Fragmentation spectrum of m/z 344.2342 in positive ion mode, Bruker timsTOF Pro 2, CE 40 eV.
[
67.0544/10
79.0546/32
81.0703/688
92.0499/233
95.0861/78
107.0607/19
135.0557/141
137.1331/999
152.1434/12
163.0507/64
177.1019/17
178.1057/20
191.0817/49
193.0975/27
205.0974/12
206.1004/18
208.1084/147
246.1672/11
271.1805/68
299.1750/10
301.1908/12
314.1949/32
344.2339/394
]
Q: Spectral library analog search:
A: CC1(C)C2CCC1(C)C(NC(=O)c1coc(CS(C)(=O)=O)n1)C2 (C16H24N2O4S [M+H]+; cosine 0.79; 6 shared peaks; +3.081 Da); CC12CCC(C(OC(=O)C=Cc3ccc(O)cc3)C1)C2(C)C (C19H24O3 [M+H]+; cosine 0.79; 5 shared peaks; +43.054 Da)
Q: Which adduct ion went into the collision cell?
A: [M+H]+
Q: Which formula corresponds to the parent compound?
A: C20H29N3O2
Q: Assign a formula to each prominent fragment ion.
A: 271.1805 C17H23N2O+; 208.1084 C10H14N3O2+; 163.0507 C8H7N2O2+; 137.1331 C10H17+; 135.0557 C7H7N2O+; 95.0861 C7H11+; 92.0499 C6H6N+; 81.0703 C6H9+
Q: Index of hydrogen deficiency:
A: 8
Q: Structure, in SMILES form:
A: Cc1nc(C(=O)N(C)C)ccc1C(=O)NC1CC2CCC1(C)C2(C)C
